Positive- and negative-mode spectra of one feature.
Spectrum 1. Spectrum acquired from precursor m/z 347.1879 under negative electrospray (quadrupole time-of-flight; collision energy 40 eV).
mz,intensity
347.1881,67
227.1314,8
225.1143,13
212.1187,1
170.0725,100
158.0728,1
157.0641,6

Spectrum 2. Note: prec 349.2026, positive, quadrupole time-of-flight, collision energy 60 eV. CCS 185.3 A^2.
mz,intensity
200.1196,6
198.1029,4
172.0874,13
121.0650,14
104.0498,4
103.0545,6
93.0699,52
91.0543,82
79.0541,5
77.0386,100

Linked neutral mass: 348.1952 from 347.1879 as [M-H]-, 348.1953 from 349.2026 as [M+H]+
FORMULA: C21H24N4O
FRAGMENTS: from the [M-H]- precursor, 227.1314 C13H15N4-, 225.1143 C13H13N4-, 170.0725 C10H8N3-, 157.0641 C11H9O-
SMILES: OCc1ccc(CN2CCCC(c3n[nH]c(-c4ccccc4)n3)C2)cc1
